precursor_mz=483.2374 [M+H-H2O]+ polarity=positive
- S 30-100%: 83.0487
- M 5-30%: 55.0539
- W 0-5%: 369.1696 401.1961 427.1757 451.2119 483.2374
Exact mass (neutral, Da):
500.2410
Q: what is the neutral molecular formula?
C28H36O8
Precursor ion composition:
C28H35O7+
Top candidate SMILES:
CC=C(C)C(=O)Oc1c(OC)c(OC)cc2c1-c1c(cc(OC)c(OC)c1OC)CC(C)(O)C(C)C2
Family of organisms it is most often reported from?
Schisandraceae
Instrument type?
Orbitrap ID-X
Collision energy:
20% (normalized)
